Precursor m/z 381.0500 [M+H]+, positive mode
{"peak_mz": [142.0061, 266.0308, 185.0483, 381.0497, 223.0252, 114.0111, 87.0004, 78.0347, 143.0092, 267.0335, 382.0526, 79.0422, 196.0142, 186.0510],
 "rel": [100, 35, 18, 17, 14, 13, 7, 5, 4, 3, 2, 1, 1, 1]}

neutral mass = 380.0419
candidate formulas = C19H12ClF3O3 (0.0 ppm), C9H19Cl2FN6OS2 (+1.2 ppm), C8H19ClFN6O2PS2 (+1.6 ppm), C14H13Cl2F3N4O (+2.3 ppm), C20H13O6P (-5.9 ppm); 202 CHNOPSFCl formulas within 10 ppm
formula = C14H13Cl2F3N4O
fragments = 223.0252 C8H7ClF3N2+, 185.0483 C8H10ClN2O+, 142.0061 C6H5ClNO+
smiles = Cn1cc(Cl)cc1C(=O)NCCNc1ncc(C(F)(F)F)cc1Cl
instrument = Bruker timsTOF Pro 2
collision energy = 20/40/60 eV combined
ccs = 183.9
